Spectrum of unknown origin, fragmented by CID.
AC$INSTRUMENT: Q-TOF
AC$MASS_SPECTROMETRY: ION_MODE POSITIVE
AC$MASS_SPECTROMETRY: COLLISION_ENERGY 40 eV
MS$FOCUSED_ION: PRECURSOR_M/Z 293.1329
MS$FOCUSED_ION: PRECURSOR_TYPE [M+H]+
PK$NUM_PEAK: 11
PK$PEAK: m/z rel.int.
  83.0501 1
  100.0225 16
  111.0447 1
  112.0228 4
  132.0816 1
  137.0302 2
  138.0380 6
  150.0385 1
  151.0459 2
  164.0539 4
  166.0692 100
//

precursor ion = C15H21N2O2S+
formula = C15H20N2O2S
smiles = c1(C)csc(C2(NC(=O)C34COCC3C4)CCCC2)n1
name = rac-(1R,5R)-N-[1-(4-methyl-1,3-thiazol-2-yl)cyclopentyl]-3-oxabicyclo[3.1.0]hexane-1-carboxamide
